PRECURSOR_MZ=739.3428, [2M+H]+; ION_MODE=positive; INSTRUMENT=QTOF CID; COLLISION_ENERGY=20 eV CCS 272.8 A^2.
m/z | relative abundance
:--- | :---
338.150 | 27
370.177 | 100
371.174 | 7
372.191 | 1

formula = C20H23N3O4
fragments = 370.177 C20H24N3O4+, 338.150 C19H20N3O3+
smiles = c1(C)c(C(=O)Nc2ccc(N3CCCC3=O)cc2)[nH]c(CC)c1C(=O)OC
